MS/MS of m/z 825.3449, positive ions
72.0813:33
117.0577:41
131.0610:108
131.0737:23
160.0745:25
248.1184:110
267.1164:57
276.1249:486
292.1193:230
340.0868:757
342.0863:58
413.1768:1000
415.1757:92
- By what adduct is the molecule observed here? [2M+H]+
- what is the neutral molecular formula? C20H24N6O2S
- Which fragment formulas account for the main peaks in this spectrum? 276.1249 C16H14N5+; 267.1164 C13H19N2O2S+; 117.0577 C8H7N+; 72.0813 C4H10N+
- Can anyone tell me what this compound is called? N,N-diethyl-1-[(1-phenyl-1H-1,2,3,4-tetrazol-5-yl)methyl]-2,3-dihydro-1H-indole-5-sulfonamide
- In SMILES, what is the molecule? CCN(CC)S(=O)(=O)c1ccc2c(c1)CCN2Cc1nnnn1-c1ccccc1
- Instrument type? Bruker timsTOF Pro 2
- Which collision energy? stepped 20/40/60 eV
- CCS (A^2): 277.7
